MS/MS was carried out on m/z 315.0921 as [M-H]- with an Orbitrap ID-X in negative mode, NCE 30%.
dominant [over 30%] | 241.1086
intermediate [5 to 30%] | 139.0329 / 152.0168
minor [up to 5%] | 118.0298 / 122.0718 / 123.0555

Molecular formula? C15H16N4O2S. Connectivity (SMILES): Cc1cc(C)nc(SCC(=O)Nc2oc(C)c(C)c2C#N)n1.
